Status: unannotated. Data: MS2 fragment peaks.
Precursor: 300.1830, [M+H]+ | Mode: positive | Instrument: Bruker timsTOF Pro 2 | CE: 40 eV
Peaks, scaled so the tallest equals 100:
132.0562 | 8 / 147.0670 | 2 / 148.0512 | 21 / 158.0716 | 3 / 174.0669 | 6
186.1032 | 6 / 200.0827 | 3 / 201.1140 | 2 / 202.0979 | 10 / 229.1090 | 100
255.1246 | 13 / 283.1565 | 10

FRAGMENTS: 255.1246 C14H15N4O+; 229.1090 C12H13N4O+; 148.0512 C7H6N3O+
FORMULA: C16H21N5O
RDBE: 9
SMILES: CC1(c2nc(-c3ccc(N4CCC(N)CC4)nc3)no2)CC1
